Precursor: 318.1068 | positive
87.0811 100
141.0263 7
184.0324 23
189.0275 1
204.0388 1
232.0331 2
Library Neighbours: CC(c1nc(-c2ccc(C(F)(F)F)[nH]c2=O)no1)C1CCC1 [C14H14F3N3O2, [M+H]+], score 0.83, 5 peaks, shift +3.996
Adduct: [M+H]+
Neutral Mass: 317.0987
Formula: C13H14F3N3O3
Precursor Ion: C13H15F3N3O3+
Fragments: 87.0811 C5H11O+
Smiles: CCC(C)(OC)c1nc(-c2ccc(C(F)(F)F)[nH]c2=O)no1
Instrument: Bruker timsTOF Pro 2
Collision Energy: 40 eV
Ccs: 165.8
